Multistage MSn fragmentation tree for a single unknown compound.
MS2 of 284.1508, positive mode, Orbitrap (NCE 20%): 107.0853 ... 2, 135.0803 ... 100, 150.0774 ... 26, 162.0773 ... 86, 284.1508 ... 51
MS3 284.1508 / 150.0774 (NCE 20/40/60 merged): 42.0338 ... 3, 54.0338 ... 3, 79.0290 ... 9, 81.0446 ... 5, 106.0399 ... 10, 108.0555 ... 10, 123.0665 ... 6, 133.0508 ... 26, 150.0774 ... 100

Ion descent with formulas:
C15H18N5O+, minus C9H10O gives C6H8N5+
Question: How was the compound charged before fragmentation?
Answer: [M+H-H2O]+
Question: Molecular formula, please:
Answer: C15H19N5O2
Question: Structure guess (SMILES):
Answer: Cc1cc(C(O)CCNc2ncnc3c2ncn3C)c(C)o1
